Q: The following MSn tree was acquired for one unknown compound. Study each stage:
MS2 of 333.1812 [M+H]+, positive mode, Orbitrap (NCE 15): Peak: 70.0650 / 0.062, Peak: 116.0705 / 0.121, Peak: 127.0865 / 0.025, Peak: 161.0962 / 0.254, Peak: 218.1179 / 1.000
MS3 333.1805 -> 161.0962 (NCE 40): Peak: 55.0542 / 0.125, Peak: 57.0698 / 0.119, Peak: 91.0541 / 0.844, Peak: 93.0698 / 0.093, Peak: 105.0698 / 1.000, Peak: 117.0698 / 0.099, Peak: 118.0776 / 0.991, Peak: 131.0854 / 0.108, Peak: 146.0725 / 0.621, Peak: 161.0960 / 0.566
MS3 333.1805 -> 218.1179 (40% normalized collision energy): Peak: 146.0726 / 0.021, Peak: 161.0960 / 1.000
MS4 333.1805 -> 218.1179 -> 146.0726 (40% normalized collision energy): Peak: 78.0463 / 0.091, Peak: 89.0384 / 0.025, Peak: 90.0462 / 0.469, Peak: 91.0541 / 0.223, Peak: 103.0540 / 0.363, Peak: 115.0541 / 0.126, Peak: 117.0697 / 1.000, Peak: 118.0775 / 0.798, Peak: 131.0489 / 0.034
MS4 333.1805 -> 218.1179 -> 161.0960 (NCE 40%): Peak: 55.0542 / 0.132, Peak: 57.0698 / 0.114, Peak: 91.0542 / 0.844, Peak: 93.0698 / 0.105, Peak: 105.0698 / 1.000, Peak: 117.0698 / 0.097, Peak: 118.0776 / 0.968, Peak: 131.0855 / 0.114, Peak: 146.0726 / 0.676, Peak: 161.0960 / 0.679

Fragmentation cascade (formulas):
C18H25N2O4+ -(C7H12N2O3)-> C11H13O+
C18H25N2O4+ -(C5H9NO2)-> C13H16NO2+ -(C3H6NO)-> C10H10O+
C18H25N2O4+ -(C5H9NO2)-> C13H16NO2+ -(C2H3NO)-> C11H13O+
FORMULA: C18H24N2O4
SMILES: CC(C)(C)c1ccc(C(=O)NCC(=O)NC(C(=O)O)C2CC2)cc1
